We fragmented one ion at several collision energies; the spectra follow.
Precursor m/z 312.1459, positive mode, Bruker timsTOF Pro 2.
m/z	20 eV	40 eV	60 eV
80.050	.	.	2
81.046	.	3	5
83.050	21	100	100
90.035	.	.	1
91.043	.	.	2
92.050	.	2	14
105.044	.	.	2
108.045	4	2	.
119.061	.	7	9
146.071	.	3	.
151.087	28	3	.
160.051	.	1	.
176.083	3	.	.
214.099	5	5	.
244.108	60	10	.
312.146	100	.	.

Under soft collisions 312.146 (C16H18N5O2+) leads; under hard collisions 83.050 (C5H7O+) leads.
1. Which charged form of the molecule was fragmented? [M+H]+
2. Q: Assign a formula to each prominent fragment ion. 244.108 C13H14N3O2+, 151.087 C8H11N2O+, 92.050 C6H6N+, 83.050 C5H7O+
3. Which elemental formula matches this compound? C16H17N5O2
4. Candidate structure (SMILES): Cc1cccnc1-c1nnc(C2OCCC2Cn2cccn2)o1
5. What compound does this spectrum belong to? 3-methyl-2-{5-[(2S,3S)-3-[(1H-pyrazol-1-yl)methyl]oxolan-2-yl]-1,3,4-oxadiazol-2-yl}pyridine
